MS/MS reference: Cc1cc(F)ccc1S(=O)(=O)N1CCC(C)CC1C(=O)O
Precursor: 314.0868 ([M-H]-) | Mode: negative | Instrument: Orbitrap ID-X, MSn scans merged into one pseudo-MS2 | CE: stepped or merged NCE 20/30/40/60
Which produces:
S, above 30% of base peak: 109.0459 [C7H6F-],173.0075 [C7H6FO2S-]
M, 5-30%: 63.9624 [O2S-],89.0397 [C7H5-],314.0870 [C14H17FNO4S-]
